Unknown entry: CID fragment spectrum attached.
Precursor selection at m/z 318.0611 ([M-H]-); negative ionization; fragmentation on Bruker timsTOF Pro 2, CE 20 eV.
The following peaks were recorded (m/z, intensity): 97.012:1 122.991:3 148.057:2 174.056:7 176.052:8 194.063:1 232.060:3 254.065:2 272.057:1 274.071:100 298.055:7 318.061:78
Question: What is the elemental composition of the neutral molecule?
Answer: C16H14FNO3S
Question: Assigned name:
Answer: 5-fluoro-2-[2-(thiophen-3-yl)acetyl]-1,2,3,4-tetrahydroisoquinoline-8-carboxylic acid
Question: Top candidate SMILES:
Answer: c1(C(=O)O)ccc(F)c2c1CN(C(=O)Cc1ccsc1)CC2
